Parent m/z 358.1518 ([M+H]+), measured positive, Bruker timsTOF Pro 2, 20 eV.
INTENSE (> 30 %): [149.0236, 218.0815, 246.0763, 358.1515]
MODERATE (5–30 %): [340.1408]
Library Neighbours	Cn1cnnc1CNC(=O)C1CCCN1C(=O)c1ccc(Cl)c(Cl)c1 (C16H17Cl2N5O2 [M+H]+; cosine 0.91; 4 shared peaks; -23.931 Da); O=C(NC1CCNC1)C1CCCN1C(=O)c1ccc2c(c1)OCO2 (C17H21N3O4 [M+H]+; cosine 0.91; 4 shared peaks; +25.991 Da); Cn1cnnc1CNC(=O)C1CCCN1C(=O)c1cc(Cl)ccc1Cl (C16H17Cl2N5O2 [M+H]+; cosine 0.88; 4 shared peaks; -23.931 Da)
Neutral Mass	357.1437
Candidate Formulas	C17H19N5O4 (+2.3 ppm), C19H26Cl2FN (+5.3 ppm), C7H20ClF4N9O (+8.3 ppm); 64 CHNOPSFCl formulas within 10 ppm
Formula	C17H19N5O4
Fragments	340.1408 C17H18N5O3+, 246.0763 C13H12NO4+, 218.0815 C12H12NO3+, 149.0236 C8H5O3+
Groups	amide, benzene ring, pyrrolidine
Smiles	O1COc2cc(C(=O)N3CCCC3C(=O)NCc3nncn3C)ccc21
